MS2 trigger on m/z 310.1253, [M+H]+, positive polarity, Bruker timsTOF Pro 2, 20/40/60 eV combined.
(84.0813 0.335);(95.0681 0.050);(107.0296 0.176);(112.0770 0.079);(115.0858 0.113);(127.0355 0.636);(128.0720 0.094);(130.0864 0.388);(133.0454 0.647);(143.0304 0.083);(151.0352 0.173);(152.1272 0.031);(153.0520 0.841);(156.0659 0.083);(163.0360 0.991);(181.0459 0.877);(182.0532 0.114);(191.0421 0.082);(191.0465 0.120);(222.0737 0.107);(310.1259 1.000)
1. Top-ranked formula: C16H17F2NO3
2. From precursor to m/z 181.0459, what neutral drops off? C6H11NO2
3. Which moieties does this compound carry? carboxylic acid; amide; benzene ring; piperidine; aryl fluoride
4. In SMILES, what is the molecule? O=C(O)C1CCN(C(=O)C2CC2c2ccc(F)cc2F)CC1
